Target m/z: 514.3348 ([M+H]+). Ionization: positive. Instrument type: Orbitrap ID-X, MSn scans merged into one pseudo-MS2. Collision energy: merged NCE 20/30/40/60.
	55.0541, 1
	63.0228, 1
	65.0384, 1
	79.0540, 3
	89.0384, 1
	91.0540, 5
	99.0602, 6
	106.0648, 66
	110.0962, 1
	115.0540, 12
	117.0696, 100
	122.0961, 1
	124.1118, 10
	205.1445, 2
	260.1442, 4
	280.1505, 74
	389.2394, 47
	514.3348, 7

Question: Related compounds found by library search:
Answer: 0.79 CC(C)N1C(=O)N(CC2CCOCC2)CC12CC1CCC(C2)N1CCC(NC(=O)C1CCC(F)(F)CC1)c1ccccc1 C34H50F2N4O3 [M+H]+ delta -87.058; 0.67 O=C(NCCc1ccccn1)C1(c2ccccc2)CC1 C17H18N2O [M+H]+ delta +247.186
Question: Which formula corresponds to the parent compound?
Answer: C29H41F2N5O
Question: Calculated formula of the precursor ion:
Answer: C29H42F2N5O+
Question: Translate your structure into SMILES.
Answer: Cc1nnc(C(C)C)n1C1CC2CCC(C1)N2CCC(NC(=O)C1CCC(F)(F)CC1)c1ccccc1
Question: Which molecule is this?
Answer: Maraviroc
